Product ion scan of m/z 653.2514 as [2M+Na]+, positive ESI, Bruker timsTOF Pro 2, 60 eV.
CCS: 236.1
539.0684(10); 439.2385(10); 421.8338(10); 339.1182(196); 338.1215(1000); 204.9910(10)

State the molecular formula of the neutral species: C15H22FNO3S.
